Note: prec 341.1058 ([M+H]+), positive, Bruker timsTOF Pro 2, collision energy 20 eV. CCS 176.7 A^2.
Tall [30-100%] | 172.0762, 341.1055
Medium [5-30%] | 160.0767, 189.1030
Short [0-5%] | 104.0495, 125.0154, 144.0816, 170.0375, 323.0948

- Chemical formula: C19H17ClN2O2
- Structure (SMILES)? O=C(Cc1ccccc1Cl)NCCc1coc(-c2ccccc2)n1
